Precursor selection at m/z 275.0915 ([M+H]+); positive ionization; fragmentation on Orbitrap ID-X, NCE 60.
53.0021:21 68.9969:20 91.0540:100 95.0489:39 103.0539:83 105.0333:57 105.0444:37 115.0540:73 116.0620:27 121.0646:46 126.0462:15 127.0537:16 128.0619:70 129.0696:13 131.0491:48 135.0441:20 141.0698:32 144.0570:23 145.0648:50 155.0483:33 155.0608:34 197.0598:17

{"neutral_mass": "274.0841", "candidate_formulas": "C11H10F4N4 (+0.2 ppm), C15H14O5 (+0.4 ppm), C8H14N6O3S (-2.1 ppm), C8H20ClN2O4P (-2.5 ppm), C8H11F5N4O (-3.9 ppm); 18 CHNOPSFCl formulas within 5 ppm", "formula": "C15H14O5", "fragments": "115.0540 C9H7+, 103.0539 C8H7+, 91.0540 C7H7+", "diagnostic_ions": "91.0540 = benzyl/tropylium", "smiles": "COC1=CC(=O)OC1=C(OC)C1OC1c1ccccc1"}
